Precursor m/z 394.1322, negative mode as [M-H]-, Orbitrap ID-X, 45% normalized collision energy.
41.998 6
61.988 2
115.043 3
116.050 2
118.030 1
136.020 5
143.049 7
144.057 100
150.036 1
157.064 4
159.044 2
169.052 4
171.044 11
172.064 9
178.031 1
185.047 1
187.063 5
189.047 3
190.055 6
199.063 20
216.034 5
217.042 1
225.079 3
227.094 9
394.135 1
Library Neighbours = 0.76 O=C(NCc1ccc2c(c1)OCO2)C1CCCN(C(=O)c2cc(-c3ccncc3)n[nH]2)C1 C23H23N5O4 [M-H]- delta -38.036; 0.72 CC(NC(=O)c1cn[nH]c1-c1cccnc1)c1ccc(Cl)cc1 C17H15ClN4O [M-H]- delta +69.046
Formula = C20H18FN5O3
Smiles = COc1ccc(C2=NOC(CNC(=O)c3cn[nH]c3-c3ccncc3)C2)cc1F
